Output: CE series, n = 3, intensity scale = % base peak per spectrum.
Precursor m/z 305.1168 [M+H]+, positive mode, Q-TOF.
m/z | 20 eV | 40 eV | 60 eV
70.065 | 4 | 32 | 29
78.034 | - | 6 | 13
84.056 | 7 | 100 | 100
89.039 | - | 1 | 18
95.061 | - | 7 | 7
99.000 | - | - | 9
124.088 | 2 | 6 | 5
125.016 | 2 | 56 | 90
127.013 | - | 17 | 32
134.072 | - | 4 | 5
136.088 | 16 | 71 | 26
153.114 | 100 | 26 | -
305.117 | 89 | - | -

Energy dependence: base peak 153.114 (C7H13N4+) at low CE -> 84.056 (C3H6N3+) at high CE.
fragments: 153.114 C7H13N4+, 136.088 C7H10N3+, 125.016 C7H6Cl+, 89.039 C7H5+, 84.056 C3H6N3+, 78.034 C5H4N+, 70.065 C4H8N+
formula: C15H17ClN4O
smiles: Cc1nc(C2CCCN2C(=O)Cc2ccc(Cl)cc2)n[nH]1
